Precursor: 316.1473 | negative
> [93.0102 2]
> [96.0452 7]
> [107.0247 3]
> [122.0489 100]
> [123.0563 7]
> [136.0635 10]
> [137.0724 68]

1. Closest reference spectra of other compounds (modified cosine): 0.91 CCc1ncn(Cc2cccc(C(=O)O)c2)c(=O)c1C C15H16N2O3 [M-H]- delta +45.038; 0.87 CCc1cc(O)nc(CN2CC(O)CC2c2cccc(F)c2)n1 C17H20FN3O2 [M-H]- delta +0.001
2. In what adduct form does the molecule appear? [M-H]-
3. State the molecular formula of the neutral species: C17H20FN3O2
4. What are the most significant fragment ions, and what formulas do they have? 137.0724 C7H9N2O-; 136.0635 C7H8N2O-; 123.0563 C6H7N2O-; 122.0489 C6H6N2O-; 107.0247 C5H3N2O-; 96.0452 C5H6NO-
5. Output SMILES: CCc1cc(O)nc(CN2CC(O)CC2c2ccc(F)cc2)n1
6. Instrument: Bruker timsTOF Pro 2
7. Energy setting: 60 eV
8. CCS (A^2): 177.8
